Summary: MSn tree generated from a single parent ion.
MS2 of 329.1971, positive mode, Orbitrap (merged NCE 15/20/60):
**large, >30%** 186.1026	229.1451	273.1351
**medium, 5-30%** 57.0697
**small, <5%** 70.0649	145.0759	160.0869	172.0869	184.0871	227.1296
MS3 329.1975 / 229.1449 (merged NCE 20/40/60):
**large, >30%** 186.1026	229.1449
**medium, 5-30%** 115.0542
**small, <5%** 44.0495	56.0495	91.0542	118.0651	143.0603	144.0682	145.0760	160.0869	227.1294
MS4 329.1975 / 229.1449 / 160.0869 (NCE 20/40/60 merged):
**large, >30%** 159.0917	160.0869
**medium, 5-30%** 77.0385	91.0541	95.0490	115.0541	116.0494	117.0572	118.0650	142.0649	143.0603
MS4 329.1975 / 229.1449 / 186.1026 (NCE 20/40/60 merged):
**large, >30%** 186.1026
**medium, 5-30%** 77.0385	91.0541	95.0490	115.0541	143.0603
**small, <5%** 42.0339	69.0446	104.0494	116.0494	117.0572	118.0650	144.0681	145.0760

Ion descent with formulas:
C18H25N4O2+, minus C5H8O2 gives C13H17N4+, minus C4H7N gives C9H10N3+
C18H25N4O2+, minus C5H8O2 gives C13H17N4+, minus C2H5N gives C11H12N3+
1. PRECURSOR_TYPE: [M+H]+
2. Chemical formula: C18H24N4O2
3. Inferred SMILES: CC(C)(C)OC(=O)N1CCN(c2cc(-c3ccccc3)[nH]n2)CC1
